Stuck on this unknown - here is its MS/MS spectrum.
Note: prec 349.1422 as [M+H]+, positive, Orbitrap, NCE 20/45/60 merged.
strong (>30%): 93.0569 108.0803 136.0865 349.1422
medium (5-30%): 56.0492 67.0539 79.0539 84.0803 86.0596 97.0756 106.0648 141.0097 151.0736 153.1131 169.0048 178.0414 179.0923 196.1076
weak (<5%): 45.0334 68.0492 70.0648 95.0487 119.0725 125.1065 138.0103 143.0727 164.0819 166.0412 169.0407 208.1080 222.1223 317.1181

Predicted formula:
C17H21ClN4O2
Structure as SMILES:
CCOc1c(Cl)cccc1CC(=O)NC1CCc2nnn(C)c2C1
